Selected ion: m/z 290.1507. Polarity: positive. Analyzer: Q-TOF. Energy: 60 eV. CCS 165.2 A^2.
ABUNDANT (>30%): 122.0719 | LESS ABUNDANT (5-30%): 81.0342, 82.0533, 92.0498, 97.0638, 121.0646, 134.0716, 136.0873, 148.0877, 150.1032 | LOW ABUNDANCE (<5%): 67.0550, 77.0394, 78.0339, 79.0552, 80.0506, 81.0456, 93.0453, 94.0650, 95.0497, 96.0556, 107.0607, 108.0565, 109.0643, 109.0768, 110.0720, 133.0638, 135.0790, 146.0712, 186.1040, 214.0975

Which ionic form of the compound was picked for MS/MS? [M+H]+
If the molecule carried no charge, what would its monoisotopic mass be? 289.1426
Can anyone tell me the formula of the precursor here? C15H20N3O3+
Base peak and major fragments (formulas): 150.1032 C8H12N3+; 148.0877 C8H10N3+; 122.0719 C6H8N3+
Which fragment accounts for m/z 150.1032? C8H12N3+
How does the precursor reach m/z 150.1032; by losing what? C7H8O3
Which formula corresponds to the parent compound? C15H19N3O3
Rings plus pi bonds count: 8
functional_groups: ester; methoxy; furan
Elucidated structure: COC(=O)C1CCc2nnc(CCc3ccco3)n2CC1
